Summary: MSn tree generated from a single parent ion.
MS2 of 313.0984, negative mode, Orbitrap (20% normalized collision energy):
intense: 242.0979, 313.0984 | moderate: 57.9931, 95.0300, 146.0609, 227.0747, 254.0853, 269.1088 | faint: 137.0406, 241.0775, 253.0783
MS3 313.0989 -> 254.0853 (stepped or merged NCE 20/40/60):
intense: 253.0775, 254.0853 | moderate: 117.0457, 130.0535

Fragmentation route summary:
C17H14FN2O3- -(C2H3O2)-> C15H11FN2O-
{"adduct": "[M-H]-", "formula": "C17H15FN2O3", "smiles": "Cn1cc(C=CC(=O)c2cccc(F)c2)cc1C=CC(=O)NO"}
